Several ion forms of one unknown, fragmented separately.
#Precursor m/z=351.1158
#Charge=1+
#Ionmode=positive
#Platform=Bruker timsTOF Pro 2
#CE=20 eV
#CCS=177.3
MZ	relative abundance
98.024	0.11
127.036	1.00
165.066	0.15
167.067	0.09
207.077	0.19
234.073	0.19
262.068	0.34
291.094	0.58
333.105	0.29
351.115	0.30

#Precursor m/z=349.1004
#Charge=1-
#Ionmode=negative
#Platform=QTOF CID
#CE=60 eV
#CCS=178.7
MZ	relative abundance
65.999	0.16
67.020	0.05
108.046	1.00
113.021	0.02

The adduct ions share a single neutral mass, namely 350.1085 from 351.1158 as [M+H]+, 350.1077 from 349.1004 as [M-H]-.
FORMULA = C17H16F2N2O4
FRAGMENTS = from the [M+H]+ precursor, 333.105 C17H15F2N2O3+; 291.094 C15H13F2N2O2+; 262.068 C14H10F2NO2+; 127.036 C7H5F2+
SMILES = C(=O)(c1cc(C2CC2)on1)N(CCC(=O)O)Cc1cccc(F)c1F
